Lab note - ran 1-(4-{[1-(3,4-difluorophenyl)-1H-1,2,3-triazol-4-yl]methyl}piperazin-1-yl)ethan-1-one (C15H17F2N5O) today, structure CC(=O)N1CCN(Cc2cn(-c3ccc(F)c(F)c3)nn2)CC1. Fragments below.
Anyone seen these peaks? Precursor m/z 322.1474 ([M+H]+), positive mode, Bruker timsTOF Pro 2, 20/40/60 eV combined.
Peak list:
- 86.061:9% "C4H8NO+"
- 87.093:11% "C4H11N2+"
- 99.024:16%
- 99.093:17% "C5H11N2+"
- 112.077:15% "C6H10NO+"
- 113.021:7% "C6H3F2+"
- 119.030:21%
- 126.035:16%
- 129.103:19% "C6H13N2O+"
- 141.103:42% "C7H13N2O+"
- 146.041:19%
- 147.038:6%
- 154.043:7%
- 164.031:12%
- 165.103:7%
- 166.047:100%
- 208.082:24%
- 280.138:22% "C13H16F2N5+"
- 294.142:31%
- 322.149:34% "C15H18F2N5O+"
